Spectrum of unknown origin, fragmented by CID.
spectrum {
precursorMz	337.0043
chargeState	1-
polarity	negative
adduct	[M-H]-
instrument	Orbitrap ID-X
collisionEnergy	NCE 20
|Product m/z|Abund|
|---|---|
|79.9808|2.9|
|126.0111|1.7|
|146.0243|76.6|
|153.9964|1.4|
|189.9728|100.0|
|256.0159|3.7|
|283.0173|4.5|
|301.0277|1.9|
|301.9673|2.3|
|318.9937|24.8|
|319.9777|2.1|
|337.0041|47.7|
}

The [M-H]- assignment implies a neutral mass of 337.0043 + 1.0073 = 338.0116 Da.
Even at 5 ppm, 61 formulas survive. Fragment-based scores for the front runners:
C9H12Cl2N6O2S -1.1 ppm, 83%
C11H13F2N2O2PS2 -2.5 ppm, 97%
C14H11ClN2O4S -3.6 ppm, 100%
m/z 283.0173 -> C14H7N2O3S- (from C14H11ClN2O4S); no match within C11H13F2N2O2PS2.
Preferred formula C14H11ClN2O4S -- -3.6 ppm, RDBE 10, strongest fragment support.
The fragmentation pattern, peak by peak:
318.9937 C14H8ClN2O3S-, loss of water (H2O)
283.0173 C14H7N2O3S-, loss of ClH3O
256.0159 C14H7ClNO2-, loss of H3NO2S
189.9728 C6H5ClNO2S-, loss of C8H5NO2
146.0243 C8H4NO2-, loss of C6H6ClNO2S
Any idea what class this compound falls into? Organoheterocyclic compounds > Isoindoles and derivatives > Isoindolines
Taken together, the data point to chlorthalidone (C14H11ClN2O4S; NS(=O)(=O)c1cc(C2(O)NC(=O)c3ccccc32)ccc1Cl).
